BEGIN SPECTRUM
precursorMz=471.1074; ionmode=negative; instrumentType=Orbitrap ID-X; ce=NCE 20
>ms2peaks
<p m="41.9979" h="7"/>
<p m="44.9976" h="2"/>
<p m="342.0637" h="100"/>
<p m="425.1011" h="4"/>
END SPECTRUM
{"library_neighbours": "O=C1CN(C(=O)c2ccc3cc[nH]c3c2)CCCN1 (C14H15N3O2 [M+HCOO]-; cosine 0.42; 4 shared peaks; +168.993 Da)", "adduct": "[M+HCOO]-", "formula": "C21H19ClN4O4", "neutral_losses": "CH2O2 (formic acid from the adduct) to 425.1011", "rdbe": "14", "class": "Quinolines and derivatives / Quinoline carboxamides", "smiles": "c1cnc2cc(OC)c(C(N)=O)cc2c1Oc1ccc(NC(=O)NC2CC2)c(Cl)c1", "name": "Lenvatinib"}
